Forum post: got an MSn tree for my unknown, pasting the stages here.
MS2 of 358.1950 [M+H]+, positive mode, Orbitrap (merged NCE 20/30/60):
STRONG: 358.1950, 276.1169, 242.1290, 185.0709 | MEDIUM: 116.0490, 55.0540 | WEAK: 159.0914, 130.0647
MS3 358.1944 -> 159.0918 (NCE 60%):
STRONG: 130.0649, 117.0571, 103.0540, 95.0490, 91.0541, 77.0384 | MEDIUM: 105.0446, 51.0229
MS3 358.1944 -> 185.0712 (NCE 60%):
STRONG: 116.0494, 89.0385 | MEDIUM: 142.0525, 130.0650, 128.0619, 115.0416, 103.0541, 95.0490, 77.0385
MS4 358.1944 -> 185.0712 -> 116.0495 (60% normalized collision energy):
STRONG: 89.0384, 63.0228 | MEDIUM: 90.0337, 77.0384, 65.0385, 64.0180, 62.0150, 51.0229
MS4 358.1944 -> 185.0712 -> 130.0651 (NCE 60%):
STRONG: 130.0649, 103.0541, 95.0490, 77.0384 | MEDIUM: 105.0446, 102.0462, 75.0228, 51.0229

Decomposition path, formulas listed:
C20H28N3OS+ -(C10H17NOS)-> C10H11N2+
C20H28N3OS+ -(C9H19NS)-> C11H9N2O+ -(C2HNO)-> C9H8N+
Formula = C20H27N3OS
Class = Organoheterocyclic compounds > Azoles > Pyrazoles
Name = N-[3-(CYCLOHEXYLSULFANYL)PROPYL]-3-METHYL-1-PHENYL-1H-PYRAZOLE-5-CARBOXAMIDE
Smiles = Cc1cc(C(=O)NCCCSC2CCCCC2)n(-c2ccccc2)n1
